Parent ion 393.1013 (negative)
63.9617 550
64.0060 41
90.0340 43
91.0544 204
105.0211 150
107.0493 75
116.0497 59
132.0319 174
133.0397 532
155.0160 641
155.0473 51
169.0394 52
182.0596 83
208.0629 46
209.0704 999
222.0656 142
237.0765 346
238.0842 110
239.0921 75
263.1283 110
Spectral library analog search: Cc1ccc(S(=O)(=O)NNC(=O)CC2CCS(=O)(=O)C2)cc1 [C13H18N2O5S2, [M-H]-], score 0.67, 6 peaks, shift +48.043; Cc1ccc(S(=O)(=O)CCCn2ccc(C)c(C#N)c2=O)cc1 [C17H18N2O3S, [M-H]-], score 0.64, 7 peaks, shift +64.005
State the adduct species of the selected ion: [M-H]-
Candidate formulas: C15H24ClF4O3P (-0.5 ppm), C20H18N4O3S (-3.5 ppm), C10H23ClN4O10 (-4.3 ppm), C10H21F3N6O3S2 (+4.3 ppm); 88 CHNOPSFCl formulas within 5 ppm
Provide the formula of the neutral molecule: C20H18N4O3S
For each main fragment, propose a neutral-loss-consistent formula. 237.0765 C13H9N4O-, 133.0397 C7H5N2O-, 132.0319 C7H4N2O-, 91.0544 C7H7-, 63.9617 O2S-
Inferred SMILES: O=c1cc(C)nc2c(S(=O)(=O)c3ccc(C)cc3)c(Nc3ccccc3)[nH]n12
Instrument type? Orbitrap ID-X
Energy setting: NCE 60%
